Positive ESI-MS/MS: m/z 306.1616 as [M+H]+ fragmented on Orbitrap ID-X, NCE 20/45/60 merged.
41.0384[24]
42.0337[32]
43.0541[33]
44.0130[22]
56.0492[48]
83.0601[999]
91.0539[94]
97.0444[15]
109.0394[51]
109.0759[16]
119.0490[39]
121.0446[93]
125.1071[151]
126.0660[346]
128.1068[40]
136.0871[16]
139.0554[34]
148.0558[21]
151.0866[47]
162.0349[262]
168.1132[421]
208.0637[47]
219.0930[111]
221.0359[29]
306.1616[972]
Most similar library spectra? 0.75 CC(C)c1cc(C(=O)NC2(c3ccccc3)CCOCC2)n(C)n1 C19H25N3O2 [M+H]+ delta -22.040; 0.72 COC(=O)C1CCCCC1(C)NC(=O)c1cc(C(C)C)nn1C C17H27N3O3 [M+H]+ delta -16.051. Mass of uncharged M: 305.1540. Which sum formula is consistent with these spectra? C16H20FN3O2. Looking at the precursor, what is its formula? C16H21FN3O2+. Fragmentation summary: 168.1132 C8H14N3O+, 162.0349 C9H5FNO+, 126.0660 C5H8N3O+, 125.1071 C7H13N2+, 83.0601 C4H7N2+. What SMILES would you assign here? CC(C)c1cc(C(=O)NC(CO)c2ccc(F)cc2)n(C)n1.
